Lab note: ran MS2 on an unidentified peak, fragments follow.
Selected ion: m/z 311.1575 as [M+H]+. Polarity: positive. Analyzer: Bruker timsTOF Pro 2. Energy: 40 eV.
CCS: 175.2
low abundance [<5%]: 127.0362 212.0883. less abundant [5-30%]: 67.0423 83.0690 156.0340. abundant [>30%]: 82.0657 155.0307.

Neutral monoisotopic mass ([M+H]+): 311.1575 - 1.0073 = 310.1502 Da
10 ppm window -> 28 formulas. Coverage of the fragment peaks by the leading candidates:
C11H18N8O3 +0.1 ppm, 94%
C9H20F2N8S +0.8 ppm, 95%
C16H20F2N2O2 +3.0 ppm, 96%
C10H22N4O7 +4.4 ppm, 94%
Formula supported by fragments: C16H20F2N2O2, +3.0 ppm, RDBE 7.
Given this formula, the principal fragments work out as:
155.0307 C8H5F2O+, loss of C8H16N2O
127.0362 C7H5F2+, loss of C9H16N2O2
82.0657 C5H8N+, loss of C11H13F2NO2
67.0423 C4H5N+, loss of C12H16F2NO2
Suggested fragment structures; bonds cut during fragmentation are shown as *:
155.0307 *C(=O)c1cc(F)c(C)cc1F
127.0362 *c1cc(F)c(C)cc1F
82.0657 *CC1(*)CCNC1
67.0423 *C1(*)CCNC1
Hence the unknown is c1(C)cc(F)c(C(=O)N2CC(C)OC3(CCNC3)C2)cc1F, corresponding to C16H20F2N2O2.
